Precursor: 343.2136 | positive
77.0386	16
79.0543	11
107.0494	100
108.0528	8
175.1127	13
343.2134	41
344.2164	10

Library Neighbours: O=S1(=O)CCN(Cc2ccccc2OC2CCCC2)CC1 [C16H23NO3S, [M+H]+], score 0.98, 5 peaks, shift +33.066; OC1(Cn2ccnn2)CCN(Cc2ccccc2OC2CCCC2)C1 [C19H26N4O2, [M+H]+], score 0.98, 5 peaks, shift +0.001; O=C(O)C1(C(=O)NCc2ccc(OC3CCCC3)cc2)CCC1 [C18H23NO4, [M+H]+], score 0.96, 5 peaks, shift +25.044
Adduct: [M+H]+
Neutral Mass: 342.2056
Formula: C19H26N4O2
Fragments: 175.1127 C12H15O+, 107.0494 C7H7O+, 79.0543 C6H7+, 77.0386 C6H5+
Diagnostic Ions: 77.0386 = phenyl
Rdbe: 9
Smiles: COC1CN(Cc2ccccc2OC2CCCC2)CC1c1c[nH]nn1
Instrument: Bruker timsTOF Pro 2
Collision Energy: stepped 20/40/60 eV
Ccs: 180.4
